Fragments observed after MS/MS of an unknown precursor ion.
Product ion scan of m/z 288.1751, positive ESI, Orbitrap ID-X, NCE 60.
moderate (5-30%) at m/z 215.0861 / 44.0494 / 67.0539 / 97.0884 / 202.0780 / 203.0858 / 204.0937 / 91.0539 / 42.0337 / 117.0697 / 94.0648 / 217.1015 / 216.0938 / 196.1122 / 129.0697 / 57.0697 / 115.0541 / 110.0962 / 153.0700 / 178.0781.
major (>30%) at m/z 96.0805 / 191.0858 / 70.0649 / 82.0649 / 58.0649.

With [M+H]+ as the ion type, we get M = 288.1751 - 1.0073 = 287.1678.
The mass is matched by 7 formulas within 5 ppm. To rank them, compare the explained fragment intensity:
C21H21N +1.5 ppm, 100%
C13H25N3O2S +3.7 ppm, 93%
C11H19F2N7 +2.9 ppm, 92%
Of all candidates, C21H21N explains the product ions best (+1.5 ppm, RDBE 12).
Diagnostic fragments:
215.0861 C17H11+, loss of C4H11N
191.0858 C15H11+, loss of C6H11N
96.0805 C6H10N+, loss of C15H12
82.0649 C5H8N+, loss of C16H14
70.0649 C4H8N+, loss of C17H14
58.0649 C3H8N+, loss of C18H14
44.0494 C2H6N+, loss of C19H16
Substructure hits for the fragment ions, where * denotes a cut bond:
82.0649 *CCN(C)CC*
Structure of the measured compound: Cyproheptadine, C21H21N, CN1CCC(=C2c3ccccc3C=Cc3ccccc32)CC1.
Assign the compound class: Benzenoids > Dibenzocycloheptenes
